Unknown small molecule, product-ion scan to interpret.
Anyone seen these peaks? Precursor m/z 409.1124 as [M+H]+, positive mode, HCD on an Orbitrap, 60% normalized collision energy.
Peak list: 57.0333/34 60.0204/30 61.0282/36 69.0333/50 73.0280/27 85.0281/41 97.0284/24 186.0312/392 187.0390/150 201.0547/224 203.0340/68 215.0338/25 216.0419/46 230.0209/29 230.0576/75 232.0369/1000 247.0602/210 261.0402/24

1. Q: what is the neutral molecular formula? C19H20O10
2. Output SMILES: COc1c2ccoc2cc2oc(COC3OC(CO)C(O)C(O)C3O)cc(=O)c12
3. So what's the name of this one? Khelloside
